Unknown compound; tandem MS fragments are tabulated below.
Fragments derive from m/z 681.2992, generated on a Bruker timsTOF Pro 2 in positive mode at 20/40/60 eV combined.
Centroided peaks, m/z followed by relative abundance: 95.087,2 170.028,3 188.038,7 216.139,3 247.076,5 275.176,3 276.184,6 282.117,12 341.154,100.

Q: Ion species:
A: [2M+H]+
Q: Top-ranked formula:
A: C16H24N2O4S
Q: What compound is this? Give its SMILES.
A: CC(=O)N1CC2(C1)C(C(=O)NC1CC3(CCC3)C1)CCS2(=O)=O
Q: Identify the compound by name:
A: 2-acetyl-5,5-dioxo-N-{spiro[3.3]heptan-2-yl}-5lambda6-thia-2-azaspiro[3.4]octane-8-carboxamide
